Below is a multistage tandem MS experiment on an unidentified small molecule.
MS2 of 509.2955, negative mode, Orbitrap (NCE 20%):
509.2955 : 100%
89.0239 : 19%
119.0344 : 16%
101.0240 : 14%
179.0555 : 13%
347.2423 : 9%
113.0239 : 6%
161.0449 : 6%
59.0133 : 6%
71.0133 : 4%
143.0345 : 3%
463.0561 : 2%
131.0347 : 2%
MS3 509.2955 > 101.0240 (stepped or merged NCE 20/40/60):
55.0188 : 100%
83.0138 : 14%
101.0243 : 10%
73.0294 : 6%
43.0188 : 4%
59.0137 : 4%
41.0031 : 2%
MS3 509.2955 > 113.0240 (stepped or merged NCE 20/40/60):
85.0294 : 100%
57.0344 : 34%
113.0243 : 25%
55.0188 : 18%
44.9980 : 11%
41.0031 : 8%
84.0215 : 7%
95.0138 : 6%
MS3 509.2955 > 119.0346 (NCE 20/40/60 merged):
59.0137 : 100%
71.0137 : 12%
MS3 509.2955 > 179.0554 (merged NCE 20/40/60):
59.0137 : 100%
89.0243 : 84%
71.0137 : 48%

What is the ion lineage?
C24H45O11- -(C20H40O8)-> C4H5O3-
C24H45O11- -(C19H40O8)-> C5H5O3-
C24H45O11- -(C20H38O7)-> C4H7O4-
C24H45O11- -(C18H34O5)-> C6H11O6-
Adduct	[M-H]-
Formula	C24H46O11
Smiles	C1(O)C(CO)OC(OC2C(CO)OC(OCCCCCCCCCCCC)C(O)C2O)C(O)C1O
